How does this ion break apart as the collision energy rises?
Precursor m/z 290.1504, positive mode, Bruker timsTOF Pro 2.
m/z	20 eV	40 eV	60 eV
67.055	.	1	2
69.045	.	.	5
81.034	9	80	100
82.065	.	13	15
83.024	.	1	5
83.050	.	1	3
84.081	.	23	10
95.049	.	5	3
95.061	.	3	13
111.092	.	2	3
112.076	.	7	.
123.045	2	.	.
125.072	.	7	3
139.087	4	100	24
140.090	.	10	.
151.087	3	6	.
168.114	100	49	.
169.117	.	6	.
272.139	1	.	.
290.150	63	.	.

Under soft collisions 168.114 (C8H14N3O+) leads; under hard collisions 81.034 (C5H5O+) leads.
Precursor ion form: [M+H]+
Note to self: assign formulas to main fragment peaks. 168.114 C8H14N3O+, 139.087 C7H11N2O+, 95.061 C5H7N2+, 84.081 C5H10N+, 82.065 C5H8N+, 81.034 C5H5O+
Identify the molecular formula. C15H19N3O3
Predicted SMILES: Cc1noc(C2CCCN(C(=O)CCc3ccco3)C2)n1
So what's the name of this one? 3-(furan-2-yl)-1-[3-(3-methyl-1,2,4-oxadiazol-5-yl)piperidin-1-yl]propan-1-one
